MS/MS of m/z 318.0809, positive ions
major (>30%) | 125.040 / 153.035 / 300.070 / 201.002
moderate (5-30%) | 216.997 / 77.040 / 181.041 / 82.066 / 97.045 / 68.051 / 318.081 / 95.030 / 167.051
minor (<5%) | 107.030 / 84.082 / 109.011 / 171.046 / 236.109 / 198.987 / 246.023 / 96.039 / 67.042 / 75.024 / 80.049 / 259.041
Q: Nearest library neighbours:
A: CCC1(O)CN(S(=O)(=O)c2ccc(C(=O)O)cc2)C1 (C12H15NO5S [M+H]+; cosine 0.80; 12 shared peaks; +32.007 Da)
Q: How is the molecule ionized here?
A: [M+H]+
Q: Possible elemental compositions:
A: C11H10F3N5O3 (+0.2 ppm), C13H16FNO5S (+1.0 ppm), C11H16ClN5O2S (+7.3 ppm), C9H12FN7O3S (+9.4 ppm), C10H20FNO5S2 (-9.7 ppm); 55 CHNOPSFCl formulas within 10 ppm
Q: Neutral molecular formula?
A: C13H16FNO5S
Q: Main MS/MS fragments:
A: 300.070 C13H15FNO4S+; 153.035 C8H6FO2+; 125.040 C7H6FO+
Q: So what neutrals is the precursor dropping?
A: H2O (water) to 300.070
Q: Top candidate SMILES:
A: CCC1(O)CN(S(=O)(=O)c2cc(C(=O)O)cc(F)c2C)C1
Q: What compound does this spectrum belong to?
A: 3-[(3-ethyl-3-hydroxyazetidin-1-yl)sulfonyl]-5-fluoro-4-methylbenzoic acid
Q: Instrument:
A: Bruker timsTOF Pro 2
Q: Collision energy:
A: stepped 20/40/60 eV
Q: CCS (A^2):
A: 169.4
